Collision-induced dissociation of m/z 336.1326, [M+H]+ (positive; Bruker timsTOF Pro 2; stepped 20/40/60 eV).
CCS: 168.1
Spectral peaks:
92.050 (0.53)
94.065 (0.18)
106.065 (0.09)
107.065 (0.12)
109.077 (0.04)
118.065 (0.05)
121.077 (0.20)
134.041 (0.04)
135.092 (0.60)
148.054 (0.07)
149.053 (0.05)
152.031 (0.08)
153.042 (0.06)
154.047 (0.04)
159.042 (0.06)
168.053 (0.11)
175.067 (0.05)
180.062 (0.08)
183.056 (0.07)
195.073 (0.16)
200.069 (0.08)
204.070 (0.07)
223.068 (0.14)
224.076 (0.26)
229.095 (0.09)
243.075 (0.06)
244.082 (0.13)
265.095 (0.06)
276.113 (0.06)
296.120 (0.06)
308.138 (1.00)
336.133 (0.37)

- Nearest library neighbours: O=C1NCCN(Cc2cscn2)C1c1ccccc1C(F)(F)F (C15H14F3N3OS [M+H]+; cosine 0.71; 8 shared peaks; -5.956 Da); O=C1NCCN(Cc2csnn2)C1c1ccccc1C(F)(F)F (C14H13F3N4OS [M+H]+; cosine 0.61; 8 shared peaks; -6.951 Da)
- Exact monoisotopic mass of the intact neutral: 335.1245
- What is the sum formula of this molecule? C17H16F3N3O
- Product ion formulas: 308.138 C16H17F3N3+; 224.076 C11H10F2N2O+; 223.068 C11H9F2N2O+; 195.073 C10H9F2N2+; 135.092 C8H11N2+; 121.077 C7H9N2+; 94.065 C6H8N+; 92.050 C6H6N+
- Losses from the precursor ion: CO (carbon monoxide) to 308.138
- Structural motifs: lactam, tertiary amine, benzene ring, pyridine, piperazine, trifluoromethyl
- 2D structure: O=C1NCCN(Cc2ccccn2)C1c1ccccc1C(F)(F)F
